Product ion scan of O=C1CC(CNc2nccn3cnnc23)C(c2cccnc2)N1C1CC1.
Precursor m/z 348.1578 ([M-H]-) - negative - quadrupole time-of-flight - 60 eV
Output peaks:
mz	int	label
134.047	1.00	C5H4N5-
107.036	0.41
93.021	0.17
106.029	0.13
94.040	0.08
92.026	0.04
158.047	0.03	C7H4N5-
106.041	0.03
